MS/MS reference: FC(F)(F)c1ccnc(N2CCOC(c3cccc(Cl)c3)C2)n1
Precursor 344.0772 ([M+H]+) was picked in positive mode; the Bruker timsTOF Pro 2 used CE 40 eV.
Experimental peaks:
[326.067, 142]
[300.052, 85]
[290.090, 51]
[276.075, 119]
[265.082, 49]
[264.075, 70]
[190.059, 999]
[188.044, 104]
[176.044, 64]
[170.053, 227]
[169.045, 213]
[164.043, 116]
[163.048, 100]
[163.032, 105]
[147.017, 93]
[144.038, 97]
[143.042, 65]
[129.027, 80]
[128.063, 216]
[127.055, 122]
